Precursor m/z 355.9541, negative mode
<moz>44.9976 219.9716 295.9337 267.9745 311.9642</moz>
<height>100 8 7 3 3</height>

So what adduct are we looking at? [M+HCOO]-
Based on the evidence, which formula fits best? C13H7Cl2NO2S
Assign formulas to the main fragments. 295.9337 C12H4Cl2NO2S-
SMILES: CSc1cc(-c2ccc(Cl)c(Cl)c2)oc(=O)c1C#N
Annotated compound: 2-Oxo-4-(methylthio)-6-(3,4-dichlorophenyl)-2H-pyran-3-carbonitrile
Instrument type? Orbitrap ID-X
Energy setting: 20% (normalized)
